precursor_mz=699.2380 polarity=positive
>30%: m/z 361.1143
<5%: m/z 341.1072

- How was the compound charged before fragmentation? [2M+Na]+
- Molecular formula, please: C17H17F3N2O2
- Which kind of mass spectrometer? Bruker timsTOF Pro 2
- Collision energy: 60 eV
- CCS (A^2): 248.3
